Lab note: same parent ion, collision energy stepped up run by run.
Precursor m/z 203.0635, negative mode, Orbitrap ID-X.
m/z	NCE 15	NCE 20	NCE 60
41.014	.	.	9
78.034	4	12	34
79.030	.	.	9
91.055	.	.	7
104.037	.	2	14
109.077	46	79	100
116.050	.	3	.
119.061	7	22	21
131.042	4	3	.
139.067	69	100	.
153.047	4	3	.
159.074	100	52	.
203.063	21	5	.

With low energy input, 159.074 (C7H9F2N2-) is the prominent product ion; with high energy input, 109.077 (C6H9N2-) is.
Which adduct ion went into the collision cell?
[M-H]-
Annotated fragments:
159.074 C7H9F2N2-, 139.067 C7H8FN2-, 119.061 C7H7N2-, 109.077 C6H9N2-, 104.037 C6H4N2-, 78.034 C5H4N-
Which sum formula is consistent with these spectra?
C8H10F2N2O2
Deduced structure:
Cc1nn(C(F)F)c(C)c1CC(=O)O
